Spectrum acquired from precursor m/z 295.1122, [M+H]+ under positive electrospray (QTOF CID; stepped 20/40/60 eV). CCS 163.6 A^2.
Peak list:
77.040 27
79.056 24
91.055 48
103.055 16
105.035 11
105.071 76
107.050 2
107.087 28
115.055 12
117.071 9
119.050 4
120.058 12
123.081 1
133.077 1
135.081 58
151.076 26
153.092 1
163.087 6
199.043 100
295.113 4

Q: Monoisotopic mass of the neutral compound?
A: 294.1038
Q: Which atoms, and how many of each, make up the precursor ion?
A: C14H19N2O3S+
Q: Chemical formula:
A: C14H18N2O3S
Q: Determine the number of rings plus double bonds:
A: 7
Q: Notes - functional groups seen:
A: methoxy, benzene ring, pyrazole
Q: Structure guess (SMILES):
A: COc1ccc(S(=O)(=O)n2nc(C)cc2C)c(C)c1C
